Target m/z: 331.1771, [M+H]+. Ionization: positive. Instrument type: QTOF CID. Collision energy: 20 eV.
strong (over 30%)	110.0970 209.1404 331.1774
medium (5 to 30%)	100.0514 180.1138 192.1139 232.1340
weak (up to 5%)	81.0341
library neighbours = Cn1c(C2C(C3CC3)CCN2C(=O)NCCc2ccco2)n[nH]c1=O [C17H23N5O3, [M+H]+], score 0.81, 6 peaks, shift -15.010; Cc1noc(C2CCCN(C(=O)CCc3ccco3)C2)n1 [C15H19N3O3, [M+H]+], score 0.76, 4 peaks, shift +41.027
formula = C17H22N4O3
fragments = 209.1404 C10H17N4O+; 192.1139 C10H14N3O+; 110.0970 C7H12N+
smiles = Cn1c(C2C(C3CC3)CCN2C(=O)CCc2ccco2)n[nH]c1=O
